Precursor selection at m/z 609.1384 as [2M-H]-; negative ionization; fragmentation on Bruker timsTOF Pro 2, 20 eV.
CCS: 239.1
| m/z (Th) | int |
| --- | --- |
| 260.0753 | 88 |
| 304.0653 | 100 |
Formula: C15H15NO4S
Smiles: COc1ccc(C(NC(=O)Cc2ccsc2)C(=O)O)cc1
Name: 2-(4-methoxyphenyl)-2-[2-(thiophen-3-yl)acetamido]acetic acid
